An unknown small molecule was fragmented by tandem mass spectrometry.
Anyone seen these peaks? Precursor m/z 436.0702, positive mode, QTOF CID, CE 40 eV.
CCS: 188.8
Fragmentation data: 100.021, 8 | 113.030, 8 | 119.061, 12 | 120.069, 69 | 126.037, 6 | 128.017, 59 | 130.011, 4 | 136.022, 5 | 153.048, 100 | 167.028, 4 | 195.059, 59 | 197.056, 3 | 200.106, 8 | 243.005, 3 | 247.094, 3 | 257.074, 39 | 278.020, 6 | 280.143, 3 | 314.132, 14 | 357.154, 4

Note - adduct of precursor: [M+H]+
Deduce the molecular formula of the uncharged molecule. C19H22BrN3O2S
Report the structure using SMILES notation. CC(=O)N(c1nc(CN2CC(C)Oc3cc(C)c(Br)cc32)cs1)C1CC1
